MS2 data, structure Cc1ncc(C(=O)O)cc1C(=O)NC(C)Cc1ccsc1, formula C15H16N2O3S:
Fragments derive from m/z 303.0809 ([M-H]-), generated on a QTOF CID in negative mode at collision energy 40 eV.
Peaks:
strong (>30%): 92.049
medium (5-30%): 135.055 161.073 166.029 166.033
weak (<5%): 97.010 166.049
